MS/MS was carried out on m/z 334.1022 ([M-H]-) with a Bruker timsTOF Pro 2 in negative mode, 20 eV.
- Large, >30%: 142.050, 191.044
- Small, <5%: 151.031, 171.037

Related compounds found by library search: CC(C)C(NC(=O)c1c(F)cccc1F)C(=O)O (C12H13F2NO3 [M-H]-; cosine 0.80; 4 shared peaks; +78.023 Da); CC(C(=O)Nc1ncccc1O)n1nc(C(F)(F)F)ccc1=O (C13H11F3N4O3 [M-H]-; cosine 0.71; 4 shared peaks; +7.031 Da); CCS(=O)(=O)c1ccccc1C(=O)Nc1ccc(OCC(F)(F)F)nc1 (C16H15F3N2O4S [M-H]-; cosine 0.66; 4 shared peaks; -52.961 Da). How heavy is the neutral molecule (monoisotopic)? 335.1093. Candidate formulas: C13H16F3N3O4 (+0.6 ppm), C10H17F4N3O5 (-2.9 ppm), C14H23FNO3PS (-7.6 ppm), C11H18FN5O4S (+9.3 ppm), C9H20F3N5OS2 (+10.0 ppm); 69 CHNOPSFCl formulas within 10 ppm. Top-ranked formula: C13H16F3N3O4. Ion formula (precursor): C13H15F3N3O4-. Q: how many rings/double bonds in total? 6. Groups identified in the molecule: alcohol, urea, pyridine, trifluoromethyl. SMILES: O=C(Nc1cccn(CC(F)(F)F)c1=O)NC1(CO)CCOC1.
